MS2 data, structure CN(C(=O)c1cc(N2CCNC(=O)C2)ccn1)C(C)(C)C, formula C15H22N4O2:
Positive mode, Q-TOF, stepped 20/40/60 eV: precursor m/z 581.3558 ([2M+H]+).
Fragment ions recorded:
m/z (Th),Intensity,label
235.119,100,C11H15N4O2+
291.182,61,C15H23N4O2+
217.110,10,C11H13N4O+
176.082,5,C9H10N3O+
Collision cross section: 236.2
